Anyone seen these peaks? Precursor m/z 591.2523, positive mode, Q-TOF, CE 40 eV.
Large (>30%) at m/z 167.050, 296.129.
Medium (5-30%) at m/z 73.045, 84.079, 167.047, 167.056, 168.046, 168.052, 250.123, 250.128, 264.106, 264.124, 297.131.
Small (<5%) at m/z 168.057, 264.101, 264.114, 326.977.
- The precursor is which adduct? [2M+H]+
- Neutral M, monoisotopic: 295.1220
- Formula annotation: C15H18FNO4
- Formula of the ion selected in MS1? C30H37F2N2O8+
- how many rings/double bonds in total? 7
- Annotation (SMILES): COCc1cc(C(=O)N2CCC(C)(C(=O)O)C2)ccc1F
